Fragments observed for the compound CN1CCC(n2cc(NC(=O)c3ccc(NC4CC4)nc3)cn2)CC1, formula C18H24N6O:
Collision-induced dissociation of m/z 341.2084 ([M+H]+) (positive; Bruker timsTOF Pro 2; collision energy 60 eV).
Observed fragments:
(70.0661, 34) [C4H8N+]
(80.0508, 4) [C5H6N+]
(82.0660, 9) [C5H8N+]
(83.0743, 9) [C5H9N+]
(96.0814, 16) [C6H10N+]
(98.0971, 100) [C6H12N+]
(118.0540, 5) [C7H6N2+]
(132.0698, 3) [C8H8N2+]
(161.0705, 4) [C9H9N2O+]
